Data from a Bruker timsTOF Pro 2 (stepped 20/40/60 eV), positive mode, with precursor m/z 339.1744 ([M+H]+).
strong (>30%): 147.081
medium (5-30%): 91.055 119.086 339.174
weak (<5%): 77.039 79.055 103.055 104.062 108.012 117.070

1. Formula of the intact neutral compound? C17H26N2O3S
2. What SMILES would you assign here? S(C)(=O)(=O)NCC1CCN(C(=O)c2c(C)cc(C)cc2C)CC1
